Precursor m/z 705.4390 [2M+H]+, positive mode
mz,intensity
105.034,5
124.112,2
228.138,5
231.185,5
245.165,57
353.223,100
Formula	C22H28N2O2
Smiles	C#CCCCCC(=O)NC1(C2CCN(C(=O)c3ccccc3)CC2)CC1
Instrument	Bruker timsTOF Pro 2
Collision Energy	40 eV
Ccs	271.7
